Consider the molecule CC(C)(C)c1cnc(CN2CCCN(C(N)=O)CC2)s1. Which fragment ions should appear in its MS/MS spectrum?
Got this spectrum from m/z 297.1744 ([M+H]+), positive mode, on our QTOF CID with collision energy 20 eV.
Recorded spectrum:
strong [over 30%]: 254.1688 [C13H24N3S+]
medium [5 to 30%]: 113.1081 [C6H13N2+] 156.1139 [C7H14N3O+] 297.1742 [C14H25N4OS+]
weak [up to 5%]: 154.0691 [C8H12NS+] 280.1470 [C14H22N3OS+]
CCS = 170.1
